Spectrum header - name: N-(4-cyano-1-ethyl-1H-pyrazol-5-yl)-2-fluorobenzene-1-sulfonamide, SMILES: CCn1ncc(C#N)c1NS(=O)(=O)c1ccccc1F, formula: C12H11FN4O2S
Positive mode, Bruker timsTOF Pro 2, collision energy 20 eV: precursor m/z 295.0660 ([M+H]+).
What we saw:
major (over 30%) at m/z 267.035 [C10H8FN4O2S+],295.067 [C12H12FN4O2S+].
moderate (5 to 30%) at m/z 158.992 [C6H4FO2S+],108.044,201.058,249.025 [C10H6FN4OS+],107.036.
minor (up to 5%) at m/z 136.075,95.030 [C6H4F+],135.068.
